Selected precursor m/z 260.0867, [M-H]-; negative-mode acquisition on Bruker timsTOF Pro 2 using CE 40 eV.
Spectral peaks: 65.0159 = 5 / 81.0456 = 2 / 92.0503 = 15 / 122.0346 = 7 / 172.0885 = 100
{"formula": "C13H15N3OS", "smiles": "CSCC(=O)Nc1cc(C)nn1-c1ccccc1"}
